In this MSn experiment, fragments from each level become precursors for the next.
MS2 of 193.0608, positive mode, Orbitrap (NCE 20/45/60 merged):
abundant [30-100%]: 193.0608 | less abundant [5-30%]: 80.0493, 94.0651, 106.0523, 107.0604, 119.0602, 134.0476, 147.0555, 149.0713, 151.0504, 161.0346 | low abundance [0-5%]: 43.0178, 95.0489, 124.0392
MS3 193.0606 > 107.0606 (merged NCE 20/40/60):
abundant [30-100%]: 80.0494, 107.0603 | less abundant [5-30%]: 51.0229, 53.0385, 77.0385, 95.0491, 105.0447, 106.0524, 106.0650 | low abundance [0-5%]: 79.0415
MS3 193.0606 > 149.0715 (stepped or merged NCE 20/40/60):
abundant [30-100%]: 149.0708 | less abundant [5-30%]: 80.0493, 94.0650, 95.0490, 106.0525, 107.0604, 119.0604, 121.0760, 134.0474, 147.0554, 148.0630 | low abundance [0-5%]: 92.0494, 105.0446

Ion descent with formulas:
C9H9N2O3+ -(C3H2O3)-> C6H7N2+
C9H9N2O3+ -(CO2)-> C8H9N2O+
{"adduct": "[M+H]+", "formula": "C9H8N2O3", "smiles": "Cn1c(=O)[nH]c2ccc(C(=O)O)cc21"}
